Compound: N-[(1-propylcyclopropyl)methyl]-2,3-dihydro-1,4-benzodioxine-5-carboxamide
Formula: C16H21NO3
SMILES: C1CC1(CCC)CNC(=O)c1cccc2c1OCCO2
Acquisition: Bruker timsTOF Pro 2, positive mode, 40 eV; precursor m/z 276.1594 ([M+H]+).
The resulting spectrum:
77.040 2 C6H5+
79.055 3 C6H7+
107.014 15 C6H3O2+
107.050 7 C7H7O+
121.029 2 C7H5O2+
135.045 5 C8H7O2+
137.061 5 C8H9O2+
163.040 100 C9H7O3+
CCS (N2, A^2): 165.7
